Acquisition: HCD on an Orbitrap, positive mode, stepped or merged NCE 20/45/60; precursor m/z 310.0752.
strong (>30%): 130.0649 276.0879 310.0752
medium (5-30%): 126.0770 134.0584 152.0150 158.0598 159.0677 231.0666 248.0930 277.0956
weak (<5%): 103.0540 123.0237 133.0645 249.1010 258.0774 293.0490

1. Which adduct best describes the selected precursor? [M+H]+
2. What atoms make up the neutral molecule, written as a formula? C15H11N5OS
3. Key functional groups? phenol, thioether, benzene ring, pyridine, imidazole, pyrimidine
4. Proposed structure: Oc1cc(CSc2ncnc3nc[nH]c23)c2ccccc2n1
